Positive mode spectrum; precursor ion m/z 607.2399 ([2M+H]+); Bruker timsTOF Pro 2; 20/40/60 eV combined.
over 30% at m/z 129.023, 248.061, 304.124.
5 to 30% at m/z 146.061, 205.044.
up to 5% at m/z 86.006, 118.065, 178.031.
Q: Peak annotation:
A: 304.124 C14H18N5OS+; 248.061 C10H10N5OS+; 146.061 C9H8NO+; 129.023 C3H5N4S+
Q: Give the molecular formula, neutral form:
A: C14H17N5OS
Q: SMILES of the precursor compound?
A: CC(C)(C)n1nnnc1SCCOc1cccc(C#N)c1
